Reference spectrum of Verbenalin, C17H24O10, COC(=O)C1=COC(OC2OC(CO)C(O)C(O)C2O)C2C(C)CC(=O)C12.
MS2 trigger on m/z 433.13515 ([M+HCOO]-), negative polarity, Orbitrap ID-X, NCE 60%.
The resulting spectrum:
{44.99767, 1.00} <CHO2->; {59.01329, 0.14} <C2H3O2->; {68.99764, 0.25} <C3HO2->; {71.01331, 0.06} <C3H3O2->; {89.02389, 0.03} <C3H5O3->
{101.02387, 0.53} <C4H5O3->; {121.06531, 0.06} <C8H9O->; {137.06018, 0.02} <C8H9O2->; {165.05502, 0.04} <C9H9O3->; {193.04976, 0.05} <C10H9O4->
